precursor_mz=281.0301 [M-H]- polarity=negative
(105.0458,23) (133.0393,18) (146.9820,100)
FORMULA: C13H9ClF2N2O
SMILES: O=C(NCc1cccnc1)c1cc(F)c(F)cc1Cl
INSTRUMENT: Bruker timsTOF Pro 2
COLLISION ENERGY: 20 eV
CCS: 157.9
